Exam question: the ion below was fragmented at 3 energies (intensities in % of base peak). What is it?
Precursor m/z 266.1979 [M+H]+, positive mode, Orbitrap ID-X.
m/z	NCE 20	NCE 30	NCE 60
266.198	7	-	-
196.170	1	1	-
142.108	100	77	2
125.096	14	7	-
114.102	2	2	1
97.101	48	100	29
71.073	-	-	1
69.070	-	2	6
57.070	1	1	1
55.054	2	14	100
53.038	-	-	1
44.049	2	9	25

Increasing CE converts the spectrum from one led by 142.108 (C5H12N5+) to one led by 55.054 (C4H7+).
Formula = C13H23N5O
Smiles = CC(CN(C)C(=O)C1CCCC1(C)C)c1nn[nH]n1
